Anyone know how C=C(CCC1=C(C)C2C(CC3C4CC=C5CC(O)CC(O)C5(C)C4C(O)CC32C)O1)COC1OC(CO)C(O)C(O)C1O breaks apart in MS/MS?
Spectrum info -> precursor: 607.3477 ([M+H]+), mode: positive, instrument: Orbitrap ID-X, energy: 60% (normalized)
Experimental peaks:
67.0540 | 89% C5H7+; 69.0332 | 56% C4H5O+; 71.0489 | 53% C4H7O+; 81.0696 | 66% C6H9+; 85.0281 | 100% C4H5O2+; 91.0540 | 47% C7H7+; 93.0697 | 51% C7H9+; 95.0853 | 58% C7H11+; 97.0282 | 45% C5H5O2+; 105.0696 | 54% C8H9+; 119.0853 | 58% C9H11+; 143.0855 | 71% C11H11+; 145.1011 | 49% C11H13+; 155.0854 | 47% C12H11+; 157.1010 | 68% C12H13+; 183.1170 | 58% C14H15+; 193.1012 | 65% C15H13+; 207.1170 | 61% C16H15+; 249.1638 | 60% C19H21+; 267.1745 | 64% C19H23O+
